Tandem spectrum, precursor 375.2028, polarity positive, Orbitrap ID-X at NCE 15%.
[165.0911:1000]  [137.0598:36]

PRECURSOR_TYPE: [M+H]+. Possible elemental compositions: C18H34Cl2F2O (+0.1 ppm), C19H26N4O4 (+0.3 ppm), C21H33Cl2F (+3.2 ppm), C14H26F4N4O3 (+3.8 ppm); 32 CHNOPSFCl formulas within 5 ppm. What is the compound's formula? C19H26N4O4. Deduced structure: CCOc1ccc(CNC(=O)N2CCCC(c3nc(C)no3)C2)cc1OC. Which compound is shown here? N-[(4-ethoxy-3-methoxyphenyl)methyl]-3-(3-methyl-1,2,4-oxadiazol-5-yl)piperidine-1-carboxamide.
